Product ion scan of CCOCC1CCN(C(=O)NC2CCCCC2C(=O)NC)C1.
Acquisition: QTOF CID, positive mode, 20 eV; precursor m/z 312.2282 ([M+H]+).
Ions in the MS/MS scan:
130.1231 31 C7H16NO+
156.1024 3 C8H14NO2+
183.1134 19 C9H15N2O2+
281.1864 100 C15H25N2O3+
312.2286 6 C16H30N3O3+
CCS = 177.2
